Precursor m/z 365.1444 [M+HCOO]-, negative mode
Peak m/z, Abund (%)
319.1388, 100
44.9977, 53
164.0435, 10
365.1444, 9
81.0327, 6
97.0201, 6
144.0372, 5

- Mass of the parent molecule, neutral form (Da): 320.1460
- Best-fit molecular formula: C13H19F3N4O2
- Can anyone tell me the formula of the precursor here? C14H20F3N4O4-
- Give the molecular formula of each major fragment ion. 319.1388 C13H18F3N4O2-, 164.0435 C5H5F3N3-, 144.0372 C5H4F2N3-, 81.0327 C3H3N3-
- What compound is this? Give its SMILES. CC1(C)CC(NC(=O)Nc2cnn(CC(F)(F)F)c2)CCO1
- Instrument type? Orbitrap ID-X
- Collision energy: NCE 15/20/60 merged
